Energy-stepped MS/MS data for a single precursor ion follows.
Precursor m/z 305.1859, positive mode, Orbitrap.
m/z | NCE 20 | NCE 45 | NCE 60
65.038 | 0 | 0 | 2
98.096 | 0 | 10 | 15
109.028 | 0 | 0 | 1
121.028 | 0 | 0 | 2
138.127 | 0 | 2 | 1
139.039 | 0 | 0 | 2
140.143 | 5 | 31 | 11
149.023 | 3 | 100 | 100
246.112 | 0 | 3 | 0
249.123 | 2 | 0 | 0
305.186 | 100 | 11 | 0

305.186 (C17H25N2O3+) rules the low-energy spectrum, and 149.023 (C8H5O3+) rules the high-energy one.
Adduct: [M+H]+
Fragments: 149.023 C8H5O3+; 140.143 C9H18N+; 98.096 C6H12N+
Formula: C17H24N2O3
Smiles: CC(C)N1CCC(CNC(=O)c2ccc3c(c2)OCO3)CC1
